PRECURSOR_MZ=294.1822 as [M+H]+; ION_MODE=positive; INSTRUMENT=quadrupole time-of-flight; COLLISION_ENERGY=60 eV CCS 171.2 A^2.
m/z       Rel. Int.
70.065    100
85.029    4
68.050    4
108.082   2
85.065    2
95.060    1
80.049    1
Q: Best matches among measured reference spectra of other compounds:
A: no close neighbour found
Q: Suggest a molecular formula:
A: C15H23N3O3
Q: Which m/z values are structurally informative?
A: 70.065 = pyrrolinium (proline/pyrrolidine immonium)
Q: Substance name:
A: 3-[1-(2-ethoxycyclopropanecarbonyl)pyrrolidin-2-yl]-5-(propan-2-yl)-1,2,4-oxadiazole
Q: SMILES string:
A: CCOC1CC1C(=O)N1CCCC1c1noc(C(C)C)n1
